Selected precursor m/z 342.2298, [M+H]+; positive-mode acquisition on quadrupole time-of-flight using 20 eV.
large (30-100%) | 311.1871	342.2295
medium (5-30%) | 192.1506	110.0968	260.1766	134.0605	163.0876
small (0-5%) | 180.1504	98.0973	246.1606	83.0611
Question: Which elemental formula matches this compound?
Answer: C19H27N5O
Question: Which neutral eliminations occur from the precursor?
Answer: CH5N (methylamine) to 311.1871
Question: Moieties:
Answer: amide, tertiary amine, pyridine, piperidine, pyrazole
Question: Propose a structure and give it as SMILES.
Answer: CCc1cnccc1C(=O)NCC1CCCN(C)C1c1ccnn1C
